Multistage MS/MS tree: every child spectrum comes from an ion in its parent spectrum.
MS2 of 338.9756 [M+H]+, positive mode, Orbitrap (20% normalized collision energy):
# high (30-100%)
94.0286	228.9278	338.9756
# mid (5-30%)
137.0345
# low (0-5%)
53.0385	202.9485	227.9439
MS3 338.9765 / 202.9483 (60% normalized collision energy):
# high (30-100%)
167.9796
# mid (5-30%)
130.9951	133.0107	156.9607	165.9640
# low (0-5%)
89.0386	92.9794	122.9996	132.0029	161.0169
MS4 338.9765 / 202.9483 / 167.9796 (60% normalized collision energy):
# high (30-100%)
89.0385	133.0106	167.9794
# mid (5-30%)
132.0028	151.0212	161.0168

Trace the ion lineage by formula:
C14H9Cl2N2O2S+, minus C6H4N2O2 gives C8H5Cl2S+, minus Cl gives C8H5ClS+
From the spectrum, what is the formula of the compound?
C14H8Cl2N2O2S
Which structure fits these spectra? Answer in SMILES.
O=C(NN=Cc1ccoc1)c1sc2cccc(Cl)c2c1Cl
